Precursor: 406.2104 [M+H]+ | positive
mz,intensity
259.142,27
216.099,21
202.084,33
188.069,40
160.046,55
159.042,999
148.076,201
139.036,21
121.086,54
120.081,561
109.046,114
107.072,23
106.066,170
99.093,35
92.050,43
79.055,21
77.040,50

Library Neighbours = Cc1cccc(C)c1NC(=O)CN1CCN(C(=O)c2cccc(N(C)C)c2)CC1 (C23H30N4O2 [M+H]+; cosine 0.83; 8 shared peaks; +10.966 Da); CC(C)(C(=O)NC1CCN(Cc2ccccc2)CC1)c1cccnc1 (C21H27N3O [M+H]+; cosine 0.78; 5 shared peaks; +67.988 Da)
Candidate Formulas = C22H26F3N3O (+0.8 ppm), C20H31F3NO2P (-3.3 ppm), C11H29ClFN9O4 (+4.0 ppm), C13H28N9O4P (+7.2 ppm), C12H30ClF2N9S (+7.3 ppm); 79 CHNOPSFCl formulas within 10 ppm
Formula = C22H26F3N3O
Precursor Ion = C22H27F3N3O+
Fragments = 188.069 C9H9F3N+; 159.042 C8H6F3+; 148.076 C9H10NO+; 106.066 C7H8N+; 99.093 C5H11N2+
Smiles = Cc1cncc(CCC(=O)N2CCCN(Cc3ccc(C(F)(F)F)cc3)CC2)c1
Instrument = Bruker timsTOF Pro 2
Collision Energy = 60 eV
Ccs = 186.8
